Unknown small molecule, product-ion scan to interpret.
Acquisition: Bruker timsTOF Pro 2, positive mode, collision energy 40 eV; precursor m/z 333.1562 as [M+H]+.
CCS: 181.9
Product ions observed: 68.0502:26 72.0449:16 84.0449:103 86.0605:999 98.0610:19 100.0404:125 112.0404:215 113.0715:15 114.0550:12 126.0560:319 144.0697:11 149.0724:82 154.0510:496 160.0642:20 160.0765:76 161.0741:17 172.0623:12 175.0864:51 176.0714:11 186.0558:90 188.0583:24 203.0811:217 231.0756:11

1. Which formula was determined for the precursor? C16H21N4O4+
2. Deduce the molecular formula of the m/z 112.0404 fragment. C5H6NO2+
3. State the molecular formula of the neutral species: C16H20N4O4
4. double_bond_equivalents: 9
5. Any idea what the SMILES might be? CNC(=O)CCNC(=O)CCc1nc(-c2ccc(OC)cc2)no1
